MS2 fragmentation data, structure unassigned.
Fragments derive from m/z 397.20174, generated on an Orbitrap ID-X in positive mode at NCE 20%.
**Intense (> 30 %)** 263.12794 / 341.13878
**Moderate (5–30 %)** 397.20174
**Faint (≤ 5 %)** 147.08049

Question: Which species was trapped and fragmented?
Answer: [M+H]+
Question: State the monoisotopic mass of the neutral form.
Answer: 396.1937
Question: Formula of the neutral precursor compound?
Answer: C24H28O5
Question: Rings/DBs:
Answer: 11
Question: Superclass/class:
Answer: Phenylpropanoids and polyketides > Linear 1,3-diarylpropanoids > Chalcones and dihydrochalcones
Question: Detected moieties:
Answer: ketone; methoxy; benzene ring; prenyl
Question: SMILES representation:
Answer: COc1ccc(C=CC(=O)c2c(OC)cc(OC)c(CC=C(C)C)c2OC)cc1
Question: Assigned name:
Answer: (E)-3-(4-methoxyphenyl)-1-[2,4,6-trimethoxy-3-(3-methylbut-2-enyl)phenyl]prop-2-en-1-one
